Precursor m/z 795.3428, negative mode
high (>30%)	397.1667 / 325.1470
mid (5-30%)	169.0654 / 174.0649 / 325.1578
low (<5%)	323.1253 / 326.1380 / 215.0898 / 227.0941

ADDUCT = [2M-H]-
FORMULA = C24H22N4O2
SMILES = CC(Oc1ccc(-c2ccccc2)cc1)C(=O)Nc1cccc(-c2nncn2C)c1
INSTRUMENT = Bruker timsTOF Pro 2
COLLISION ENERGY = stepped 20/40/60 eV
CCS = 278.8
